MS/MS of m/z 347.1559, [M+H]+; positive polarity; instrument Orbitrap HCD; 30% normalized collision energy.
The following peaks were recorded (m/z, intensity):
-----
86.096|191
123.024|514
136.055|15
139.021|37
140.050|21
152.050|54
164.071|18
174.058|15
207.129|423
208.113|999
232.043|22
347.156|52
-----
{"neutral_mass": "346.1493", "precursor_ion": "C19H21F2N2O2+", "fragments": "208.113 C12H15FNO+, 207.129 C12H16FN2+, 123.024 C7H4FO+", "formula": "C19H20F2N2O2", "rdbe": "10", "groups": "amide, benzene ring, aryl fluoride", "smiles": "CC(C)(CNC(=O)c1cccc(F)c1)CNC(=O)c1cccc(F)c1"}
